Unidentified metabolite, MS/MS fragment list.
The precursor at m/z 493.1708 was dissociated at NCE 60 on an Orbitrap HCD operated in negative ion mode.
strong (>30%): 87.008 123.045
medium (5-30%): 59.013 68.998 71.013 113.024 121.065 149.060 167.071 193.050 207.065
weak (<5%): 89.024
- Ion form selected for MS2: [M-H]-
- Which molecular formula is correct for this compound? C24H30O11
- Top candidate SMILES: OC1C(OC2OC=C(C(=O)OCCc3ccc(O)cc3)C3CC(=O)C(C)C23)OC(CO)C(O)C1O
- Name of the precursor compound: Syringopicroside
- Known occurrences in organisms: Syringa reticulata
